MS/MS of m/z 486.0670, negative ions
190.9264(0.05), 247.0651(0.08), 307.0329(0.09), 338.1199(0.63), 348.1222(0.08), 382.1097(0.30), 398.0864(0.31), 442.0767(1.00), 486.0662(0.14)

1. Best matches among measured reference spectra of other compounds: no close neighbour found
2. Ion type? [M-H]-
3. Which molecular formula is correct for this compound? C23H21NO7S2
4. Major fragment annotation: 442.0767 C22H20NO5S2-, 398.0864 C21H20NO3S2-, 382.1097 C21H20NO4S-
5. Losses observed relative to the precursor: CO2 (carbon dioxide) to 442.0767
6. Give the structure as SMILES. COc1cc(C2c3sc(=O)[nH]c3SCC2(CC(=O)O)C(=O)O)ccc1OCc1ccccc1
7. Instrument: Orbitrap ID-X
8. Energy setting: NCE 15
